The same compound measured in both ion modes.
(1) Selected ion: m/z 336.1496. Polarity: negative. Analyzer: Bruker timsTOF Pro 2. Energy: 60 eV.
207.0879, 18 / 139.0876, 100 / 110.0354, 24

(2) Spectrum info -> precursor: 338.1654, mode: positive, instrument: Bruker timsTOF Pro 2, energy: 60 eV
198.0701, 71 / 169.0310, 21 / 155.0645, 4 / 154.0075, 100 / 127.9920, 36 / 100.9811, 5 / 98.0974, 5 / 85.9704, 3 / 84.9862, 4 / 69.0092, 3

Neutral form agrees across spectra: 337.1569 from 336.1496 as [M-H]-, 337.1581 from 338.1654 as [M+H]+.
{"formula": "C15H23N5O2S", "fragments": "from the [M+H]+ precursor, 198.0701 C8H12N3OS+; 155.0645 C7H11N2S+; 154.0075 C5H4N3OS+; 127.9920 C3H2N3OS+; 98.0974 C6H12N+", "smiles": "CCC(CC)c1nnc(NC(=O)N2CC(=O)N(CC3CC3)C2)s1"}
